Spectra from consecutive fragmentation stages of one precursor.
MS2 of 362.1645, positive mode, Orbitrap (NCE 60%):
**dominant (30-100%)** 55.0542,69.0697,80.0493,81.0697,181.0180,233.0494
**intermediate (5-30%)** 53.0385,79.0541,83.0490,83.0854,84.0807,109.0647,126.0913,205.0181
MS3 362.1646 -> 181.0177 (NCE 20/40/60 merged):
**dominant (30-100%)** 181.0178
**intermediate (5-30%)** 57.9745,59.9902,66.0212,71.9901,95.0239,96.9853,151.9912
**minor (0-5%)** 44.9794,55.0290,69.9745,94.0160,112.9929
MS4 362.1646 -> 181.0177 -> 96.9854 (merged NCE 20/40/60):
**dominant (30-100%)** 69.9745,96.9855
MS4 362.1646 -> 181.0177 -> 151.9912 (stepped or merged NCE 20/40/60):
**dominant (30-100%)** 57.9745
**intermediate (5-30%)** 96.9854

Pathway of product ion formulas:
C17H24N5O2S+ -(C11H19NO)-> C6H5N4OS+ -(C3H4N2O)-> C3HN2S+
C17H24N5O2S+ -(C11H19NO)-> C6H5N4OS+ -(CH3N)-> C5H2N3OS+
Question: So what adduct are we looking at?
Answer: [M+H]+
Question: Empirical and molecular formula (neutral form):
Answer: C17H23N5O2S
Question: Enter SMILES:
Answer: O=C(CC1CCN(c2nnc(-c3ccon3)s2)CC1)NC1CCCC1
